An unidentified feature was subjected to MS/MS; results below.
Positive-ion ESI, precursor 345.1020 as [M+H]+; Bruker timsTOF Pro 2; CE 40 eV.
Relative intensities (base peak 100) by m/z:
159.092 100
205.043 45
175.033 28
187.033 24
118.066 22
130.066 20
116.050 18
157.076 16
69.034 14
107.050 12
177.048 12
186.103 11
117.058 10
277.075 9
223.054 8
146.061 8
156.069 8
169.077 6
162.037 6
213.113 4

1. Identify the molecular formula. C16H16N4O3S
2. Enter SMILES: Cc1ccccc1-n1ccnc1S(=O)(=O)Cc1noc(C2CC2)n1
